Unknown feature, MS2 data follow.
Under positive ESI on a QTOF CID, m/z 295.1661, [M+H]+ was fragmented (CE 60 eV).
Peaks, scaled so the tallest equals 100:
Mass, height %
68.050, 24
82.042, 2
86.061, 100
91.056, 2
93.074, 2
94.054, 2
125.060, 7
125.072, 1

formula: C15H22N2O4
groups: amide; alcohol; methoxy; secondary amine; benzene ring; pyrrolidine
smiles: C1C(O)CNC1C(=O)NCC(C)Oc1cccc(OC)c1
